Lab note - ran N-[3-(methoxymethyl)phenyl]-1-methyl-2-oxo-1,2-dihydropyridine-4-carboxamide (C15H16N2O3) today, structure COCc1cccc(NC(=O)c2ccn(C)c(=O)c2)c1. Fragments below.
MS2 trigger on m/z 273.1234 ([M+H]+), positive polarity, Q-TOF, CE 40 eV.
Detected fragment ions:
108.0453 | 15; 109.0531 | 19; 136.0401 | 18; 142.0661 | 40; 144.0817 | 29; 154.0662 | 50; 156.0818 | 18; 172.0766 | 36; 182.0610 | 55; 184.0763 | 22; 195.0924 | 32; 197.0735 | 18; 198.0557 | 100; 198.0799 | 63; 213.1028 | 21; 226.0750 | 16
